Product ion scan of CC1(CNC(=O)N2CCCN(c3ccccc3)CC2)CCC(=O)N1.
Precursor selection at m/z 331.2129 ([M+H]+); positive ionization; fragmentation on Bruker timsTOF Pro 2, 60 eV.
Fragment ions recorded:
mass/charge | 77.039 | 91.055 | 96.045 | 104.050 | 106.066 | 112.077 | 117.058 | 118.066 | 120.082 | 130.066 | 132.082 | 134.097 | 145.077 | 146.098 | 147.093 | 149.108 | 174.116 | 175.088 | 177.139
INTENSITY | 19 | 10 | 7 | 19 | 97 | 7 | 9 | 36 | 100 | 11 | 21 | 43 | 14 | 9 | 8 | 18 | 36 | 87 | 11
